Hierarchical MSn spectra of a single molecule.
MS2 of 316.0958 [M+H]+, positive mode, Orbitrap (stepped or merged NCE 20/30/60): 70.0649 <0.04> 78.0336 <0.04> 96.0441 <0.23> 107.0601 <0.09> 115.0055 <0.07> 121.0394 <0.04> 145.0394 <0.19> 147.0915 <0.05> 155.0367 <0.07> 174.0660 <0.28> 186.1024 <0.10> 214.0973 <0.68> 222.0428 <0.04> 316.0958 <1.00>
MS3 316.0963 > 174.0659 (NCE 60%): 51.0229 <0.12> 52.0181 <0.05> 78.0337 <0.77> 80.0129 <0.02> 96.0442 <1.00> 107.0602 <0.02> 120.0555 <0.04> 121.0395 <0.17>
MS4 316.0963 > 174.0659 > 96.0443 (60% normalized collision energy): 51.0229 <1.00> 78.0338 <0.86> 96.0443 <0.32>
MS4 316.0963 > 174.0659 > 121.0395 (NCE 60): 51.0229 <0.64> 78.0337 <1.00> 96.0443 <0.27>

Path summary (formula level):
C15H15ClN5O+ -(C6H7ClN2)-> C9H8N3O+ -(C3H3N)-> C6H5N2O+
1. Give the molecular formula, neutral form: C15H14ClN5O
2. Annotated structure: O=c1cc(N2CC(Cn3cc(Cl)cn3)C2)nc2ccccn12
